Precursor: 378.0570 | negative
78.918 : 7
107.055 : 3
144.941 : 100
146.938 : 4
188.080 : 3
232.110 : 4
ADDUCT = [M-H]-
FORMULA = C15H18BrN5O2
DIAGNOSTIC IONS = 78.918 = bromide
SMILES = CC1OC(C)Cc2c(C(=O)N3CC(n4cc(Br)cn4)C3)n[nH]c21
NAME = rac-4-bromo-1-{1-[(5R,7S)-5,7-dimethyl-1H,4H,5H,7H-pyrano[3,4-c]pyrazole-3-carbonyl]azetidin-3-yl}-1H-pyrazole
INSTRUMENT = Bruker timsTOF Pro 2
COLLISION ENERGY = 40 eV
CCS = 198.8
